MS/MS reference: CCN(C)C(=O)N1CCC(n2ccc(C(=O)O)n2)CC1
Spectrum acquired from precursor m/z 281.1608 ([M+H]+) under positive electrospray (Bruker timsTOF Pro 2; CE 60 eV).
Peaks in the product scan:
strong (>30%): 95.025 [C4H3N2O+]
medium (5-30%): 84.082 [C5H10N+] 86.061 [C4H8NO+] 121.040 [C6H5N2O+]
weak (<5%): 106.065 [C7H8N+] 110.061 [C6H8NO+]
CCS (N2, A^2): 159.4
